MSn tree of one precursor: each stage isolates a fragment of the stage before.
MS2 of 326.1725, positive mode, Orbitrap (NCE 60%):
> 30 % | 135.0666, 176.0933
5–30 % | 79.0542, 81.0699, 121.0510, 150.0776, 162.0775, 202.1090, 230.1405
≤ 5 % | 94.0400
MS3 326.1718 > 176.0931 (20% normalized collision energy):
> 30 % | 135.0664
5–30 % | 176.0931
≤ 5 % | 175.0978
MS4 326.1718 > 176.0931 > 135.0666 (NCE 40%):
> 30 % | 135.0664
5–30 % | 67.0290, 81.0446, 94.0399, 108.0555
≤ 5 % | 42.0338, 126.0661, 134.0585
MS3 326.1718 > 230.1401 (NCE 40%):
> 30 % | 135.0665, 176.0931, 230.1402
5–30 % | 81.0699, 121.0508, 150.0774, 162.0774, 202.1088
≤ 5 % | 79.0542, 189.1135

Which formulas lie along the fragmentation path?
C16H20N7O+ -(C8H10N2O)-> C8H10N5+ -(C2H3N)-> C6H7N4+
C16H20N7O+ -(C4H4N2O)-> C12H16N5+
1. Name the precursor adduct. [M+H]+
2. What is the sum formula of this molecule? C16H19N7O
3. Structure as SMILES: Cc1nnc2c(N3CCCC(COc4ncccn4)C3)nccn12
